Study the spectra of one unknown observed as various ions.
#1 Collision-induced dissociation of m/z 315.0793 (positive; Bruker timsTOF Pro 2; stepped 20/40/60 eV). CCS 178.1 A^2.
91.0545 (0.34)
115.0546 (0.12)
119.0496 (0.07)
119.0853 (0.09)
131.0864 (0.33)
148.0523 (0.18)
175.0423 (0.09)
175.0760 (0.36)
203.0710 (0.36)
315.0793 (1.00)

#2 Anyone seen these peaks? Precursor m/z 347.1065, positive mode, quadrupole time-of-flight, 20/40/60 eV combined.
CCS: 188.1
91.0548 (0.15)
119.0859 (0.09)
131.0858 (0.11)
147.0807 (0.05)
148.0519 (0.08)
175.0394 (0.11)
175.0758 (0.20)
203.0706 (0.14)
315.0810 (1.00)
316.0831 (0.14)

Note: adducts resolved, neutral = 346.0982 from 315.0793 as [M+H-CH3OH]+, 346.0992 from 347.1065 as [M+H]+.
- Proposed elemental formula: C17H18N2O4S
- MS2 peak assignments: from the [M+H-CH3OH]+ precursor, 203.0710 C12H11O3+, 175.0760 C11H11O2+, 148.0523 C9H8O2+, 131.0864 C10H11+, 115.0546 C9H7+
- What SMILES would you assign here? C(C)(OC)c1nsc(Oc2ccc3c(CCC)cc(=O)oc3c2)n1
- What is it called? 7-{[3-(1-methoxyethyl)-1,2,4-thiadiazol-5-yl]oxy}-4-propyl-2H-chromen-2-one
